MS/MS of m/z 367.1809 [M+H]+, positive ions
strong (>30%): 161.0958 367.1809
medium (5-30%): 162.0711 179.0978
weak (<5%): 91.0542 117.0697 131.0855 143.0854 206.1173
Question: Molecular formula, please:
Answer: C22H23FN2O2
Question: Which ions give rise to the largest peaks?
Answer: 179.0978 C10H12FN2+; 162.0711 C10H9FN+; 161.0958 C11H13O+
Question: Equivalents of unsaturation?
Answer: 12
Question: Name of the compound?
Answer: N-[2-(5-fluoro-1H-indol-3-yl)ethyl]-4-phenyltetrahydro-2H-pyran-4-carboxamide
Question: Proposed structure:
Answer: O=C(NCCc1c[nH]c2ccc(F)cc12)C1(c2ccccc2)CCOCC1
Question: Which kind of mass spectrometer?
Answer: Orbitrap ID-X
Question: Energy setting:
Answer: NCE 20%
